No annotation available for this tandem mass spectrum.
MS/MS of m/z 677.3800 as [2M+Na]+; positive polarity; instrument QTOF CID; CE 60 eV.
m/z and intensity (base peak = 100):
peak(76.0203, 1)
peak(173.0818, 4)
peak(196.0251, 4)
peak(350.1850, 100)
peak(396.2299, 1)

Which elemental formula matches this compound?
C19H25N3O2
What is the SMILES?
Cc1cccc(CCc2nc(CC(=O)NC3CCCCC3)no2)c1
